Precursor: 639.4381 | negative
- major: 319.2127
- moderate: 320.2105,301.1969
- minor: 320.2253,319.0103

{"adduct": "[2M-H]-", "formula": "C17H28N4O2", "instrument": "Bruker timsTOF Pro 2", "collision_energy": "20 eV"}
